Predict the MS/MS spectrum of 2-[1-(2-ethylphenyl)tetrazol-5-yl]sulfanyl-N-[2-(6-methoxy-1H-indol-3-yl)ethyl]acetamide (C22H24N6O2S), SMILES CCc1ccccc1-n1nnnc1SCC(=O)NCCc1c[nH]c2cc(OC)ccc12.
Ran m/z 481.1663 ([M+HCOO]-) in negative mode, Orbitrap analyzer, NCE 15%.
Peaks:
42.0092(264)  44.9976(178)  145.0760(999)  205.0538(303)  219.0580(557)  227.0809(21)  231.1121(132)  261.0684(764)  262.0749(61)  361.1758(56)  392.1417(192)  435.1584(978)
